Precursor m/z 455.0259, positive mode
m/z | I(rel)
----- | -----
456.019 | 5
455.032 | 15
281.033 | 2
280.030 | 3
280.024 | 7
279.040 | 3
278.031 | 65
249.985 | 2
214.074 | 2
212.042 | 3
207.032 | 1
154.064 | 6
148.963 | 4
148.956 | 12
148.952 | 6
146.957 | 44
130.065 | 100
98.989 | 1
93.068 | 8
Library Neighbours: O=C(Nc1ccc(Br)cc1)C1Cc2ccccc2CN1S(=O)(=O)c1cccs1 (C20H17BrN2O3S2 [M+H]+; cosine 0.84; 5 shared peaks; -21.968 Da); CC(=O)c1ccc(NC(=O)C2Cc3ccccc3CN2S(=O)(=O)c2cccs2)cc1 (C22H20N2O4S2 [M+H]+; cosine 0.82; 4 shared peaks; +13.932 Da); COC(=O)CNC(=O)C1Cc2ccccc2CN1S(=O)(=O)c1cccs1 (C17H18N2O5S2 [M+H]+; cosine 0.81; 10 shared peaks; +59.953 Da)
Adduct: [M+Na]+
Neutral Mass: 432.0369
Formula: C20H17ClN2O3S2
Fragments: 278.031 C13H12NO2S2+; 146.957 C4H3O2S2+; 130.065 C9H8N+
Smiles: O=C(Nc1ccccc1Cl)C1Cc2ccccc2CN1S(=O)(=O)c1cccs1
Instrument: Bruker timsTOF Pro 2
Collision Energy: 40 eV
Ccs: 199.9
